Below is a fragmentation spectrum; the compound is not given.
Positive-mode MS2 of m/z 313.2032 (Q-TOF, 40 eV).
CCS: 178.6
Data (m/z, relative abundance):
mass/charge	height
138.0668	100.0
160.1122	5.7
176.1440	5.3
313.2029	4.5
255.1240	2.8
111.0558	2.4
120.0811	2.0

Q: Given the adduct [M+H]+, what is the neutral mass? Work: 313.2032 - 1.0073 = 312.1959 Da.
Accurate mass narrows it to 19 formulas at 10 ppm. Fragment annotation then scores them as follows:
C15H25FN4O2 -0.7 ppm, 98%
C10H26ClFN8 +2.0 ppm, 96%
C18H24N4O +2.9 ppm, 100%
C11H21FN10 +7.9 ppm, 13%
C15H28N4OS -7.9 ppm, 98%
Tie-break: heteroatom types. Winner C18H24N4O (+2.9 ppm, RDBE 9); runner-up C15H25FN4O2 needs more element kinds.
Explaining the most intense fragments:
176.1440 C12H18N+, loss of C6H7N3O
160.1122 C11H14N+, loss of C7H11N3O
138.0668 C6H8N3O+, loss of C12H17N
This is 4-(3-tert-butyl-2,3-dihydro-1H-indole-1-carbonyl)-1,3-dimethyl-1H-pyrazol-5-amine (C18H24N4O): N1(C(=O)c2c(C)nn(C)c2N)CC(C(C)(C)C)c2ccccc21
